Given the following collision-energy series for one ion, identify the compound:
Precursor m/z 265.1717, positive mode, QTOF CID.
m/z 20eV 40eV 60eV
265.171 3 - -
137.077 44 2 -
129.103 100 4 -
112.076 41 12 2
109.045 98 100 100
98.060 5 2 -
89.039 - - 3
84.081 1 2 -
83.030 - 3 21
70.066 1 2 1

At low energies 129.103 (C6H13N2O+) dominates the spectrum; 109.045 (C7H6F+) does so at high energies.
1. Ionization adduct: [M+H]+
2. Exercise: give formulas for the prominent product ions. 137.077 C9H10F+, 129.103 C6H13N2O+, 112.076 C6H10NO+, 109.045 C7H6F+
3. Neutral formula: C15H21FN2O
4. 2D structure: CCC(NC1CCC(=O)N(C)C1)c1ccccc1F
5. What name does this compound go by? 5-{[1-(2-fluorophenyl)propyl]amino}-1-methylpiperidin-2-one
